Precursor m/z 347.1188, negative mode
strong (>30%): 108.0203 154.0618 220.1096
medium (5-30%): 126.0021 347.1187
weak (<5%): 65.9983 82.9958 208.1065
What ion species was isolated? [M-H]-
Formula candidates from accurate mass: C12H23ClF2N2O5 (-0.8 ppm), C16H20N4O3S (+1.3 ppm), C15H24O7S (+5.2 ppm), C10H25ClN4O5S (+7.6 ppm); 86 CHNOPSFCl formulas within 10 ppm
Suggest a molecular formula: C16H20N4O3S
Main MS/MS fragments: 220.1096 C11H14N3O2-, 154.0618 C6H8N3O2-, 126.0021 C5H4NOS-, 108.0203 C4H2N3O-
In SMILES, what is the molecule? N1(C(=O)c2cccs2)CCC(n2[nH]cc(C(=O)OCC)c2=N)CC1
Instrument: Bruker timsTOF Pro 2
CE: 20/40/60 eV combined
CCS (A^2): 190.0
